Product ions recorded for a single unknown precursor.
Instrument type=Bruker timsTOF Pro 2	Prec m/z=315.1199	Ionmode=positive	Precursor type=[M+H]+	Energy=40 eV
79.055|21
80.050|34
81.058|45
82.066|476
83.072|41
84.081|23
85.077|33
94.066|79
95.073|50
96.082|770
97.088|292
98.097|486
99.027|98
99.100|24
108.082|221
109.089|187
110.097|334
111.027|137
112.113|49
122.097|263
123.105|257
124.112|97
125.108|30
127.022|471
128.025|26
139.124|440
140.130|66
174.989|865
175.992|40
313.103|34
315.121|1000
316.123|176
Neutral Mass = 314.1123
Precursor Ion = C14H23N2O2S2+
Fragments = 174.989 C6H7O2S2+, 139.124 C8H15N2+, 98.097 C6H12N+, 96.082 C6H10N+, 82.066 C5H8N+
Formula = C14H22N2O2S2
Rdbe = 5
Groups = tertiary amine; sulfonamide; pyrrolidine; thiophene
Smiles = O=S(=O)(c1cc(C)c(C)s1)N1CCC2(CCN(C)C2)C1
